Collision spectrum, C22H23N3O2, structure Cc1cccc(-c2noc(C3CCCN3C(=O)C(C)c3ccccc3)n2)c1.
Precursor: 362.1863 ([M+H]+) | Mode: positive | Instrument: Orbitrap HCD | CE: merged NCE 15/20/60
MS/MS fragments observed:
intense: 70.0649, 105.0699, 202.1225
moderate: 230.1282, 362.1863
